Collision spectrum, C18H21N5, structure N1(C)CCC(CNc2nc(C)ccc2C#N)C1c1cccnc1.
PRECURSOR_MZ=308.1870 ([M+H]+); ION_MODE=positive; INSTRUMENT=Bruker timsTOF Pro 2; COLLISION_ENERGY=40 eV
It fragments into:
146.072|100 / 132.082|21 / 130.066|14 / 120.081|89 / 96.081|74 / 80.050|18
